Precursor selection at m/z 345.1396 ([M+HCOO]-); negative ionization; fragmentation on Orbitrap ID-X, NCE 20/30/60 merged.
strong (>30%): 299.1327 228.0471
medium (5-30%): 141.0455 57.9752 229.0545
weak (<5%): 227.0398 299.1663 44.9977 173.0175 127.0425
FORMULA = C16H20N4S
FRAGMENTS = 299.1327 C16H19N4S-; 229.0545 C11H9N4S-
GROUPS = thioether, benzene ring, indole
SMILES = CC(C)CCSc1nnc(-c2c[nH]c3ccccc23)n1C
